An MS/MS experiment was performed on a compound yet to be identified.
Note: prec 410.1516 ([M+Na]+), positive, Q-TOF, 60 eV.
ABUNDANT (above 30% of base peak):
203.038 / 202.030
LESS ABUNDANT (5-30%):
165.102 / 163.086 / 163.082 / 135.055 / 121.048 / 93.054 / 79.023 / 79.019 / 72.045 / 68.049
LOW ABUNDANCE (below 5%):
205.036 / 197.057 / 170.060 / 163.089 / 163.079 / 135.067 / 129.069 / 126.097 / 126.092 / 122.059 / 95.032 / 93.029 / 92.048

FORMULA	C20H25N3O3S
SMILES	Cc1noc(C)c1CSc1ccccc1C(=O)NCCC(=O)N1CCCC1
NAME	2-{[(3,5-dimethyl-1,2-oxazol-4-yl)methyl]sulfanyl}-N-[3-oxo-3-(pyrrolidin-1-yl)propyl]benzamide
